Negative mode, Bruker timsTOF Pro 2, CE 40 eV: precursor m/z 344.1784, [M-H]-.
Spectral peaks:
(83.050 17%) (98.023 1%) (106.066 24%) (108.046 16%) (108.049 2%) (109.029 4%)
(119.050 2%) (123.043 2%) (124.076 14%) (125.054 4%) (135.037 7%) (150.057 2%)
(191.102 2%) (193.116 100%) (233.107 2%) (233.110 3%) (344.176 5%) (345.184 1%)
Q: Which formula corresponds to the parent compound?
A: C19H24FN3O2
Q: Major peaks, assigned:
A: 193.116 C11H14FN2-; 135.037 C7H4FN2-; 124.076 C7H10NO-; 108.046 C6H6NO-; 106.066 C7H8N-
Q: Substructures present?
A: amide, aniline nitrogen, benzene ring, piperidine, aryl fluoride
Q: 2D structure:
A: Cc1noc(C)c1CCC(=O)Nc1cc(F)ccc1N1CCCCC1
